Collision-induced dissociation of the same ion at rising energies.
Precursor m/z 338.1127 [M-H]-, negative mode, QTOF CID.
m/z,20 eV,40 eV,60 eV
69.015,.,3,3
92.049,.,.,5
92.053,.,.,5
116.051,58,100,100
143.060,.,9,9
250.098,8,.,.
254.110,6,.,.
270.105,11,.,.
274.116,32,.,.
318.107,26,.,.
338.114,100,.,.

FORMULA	C16H16F3N3O2
SMILES	O=C(O)C1CN(Cc2ccn(-c3ccccc3)n2)CC1C(F)(F)F
